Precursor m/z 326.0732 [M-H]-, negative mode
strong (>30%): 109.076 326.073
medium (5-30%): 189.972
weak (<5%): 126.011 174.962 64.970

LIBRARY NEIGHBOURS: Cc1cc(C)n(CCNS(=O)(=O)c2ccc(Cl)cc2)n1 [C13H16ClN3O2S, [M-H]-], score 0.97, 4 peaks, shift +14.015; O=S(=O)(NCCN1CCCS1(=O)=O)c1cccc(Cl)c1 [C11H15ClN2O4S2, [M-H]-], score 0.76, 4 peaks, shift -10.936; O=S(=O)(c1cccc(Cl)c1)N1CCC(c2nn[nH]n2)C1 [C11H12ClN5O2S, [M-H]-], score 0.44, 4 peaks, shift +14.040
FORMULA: C14H18ClN3O2S
SMILES: Cc1nn(CCNS(=O)(=O)c2ccc(Cl)cc2)c(C)c1C
NAME: [(4-chlorophenyl)sulfonyl][2-(3,4,5-trimethylpyrazolyl)ethyl]amine
INSTRUMENT: Orbitrap ID-X
COLLISION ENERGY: merged NCE 20/45/60
